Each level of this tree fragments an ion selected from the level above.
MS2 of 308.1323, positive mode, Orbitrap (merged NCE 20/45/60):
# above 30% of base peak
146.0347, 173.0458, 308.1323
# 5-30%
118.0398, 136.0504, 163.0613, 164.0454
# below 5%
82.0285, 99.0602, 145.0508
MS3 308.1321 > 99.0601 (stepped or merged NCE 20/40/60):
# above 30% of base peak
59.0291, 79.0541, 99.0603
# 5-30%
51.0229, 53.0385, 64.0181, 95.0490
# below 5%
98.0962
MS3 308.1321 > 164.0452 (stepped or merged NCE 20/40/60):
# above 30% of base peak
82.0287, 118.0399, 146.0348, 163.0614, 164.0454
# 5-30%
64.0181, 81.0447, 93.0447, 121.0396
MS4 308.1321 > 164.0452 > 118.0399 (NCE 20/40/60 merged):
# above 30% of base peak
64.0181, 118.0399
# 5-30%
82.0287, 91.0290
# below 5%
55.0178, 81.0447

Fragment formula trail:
C14H16F2N5O+ -(C8H8FN5O)-> C6H8F+
Adduct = [M+H]+
Formula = C14H15F2N5O
Smiles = O=C(NC1CCC(F)(F)CC1)c1cccnc1-n1cncn1
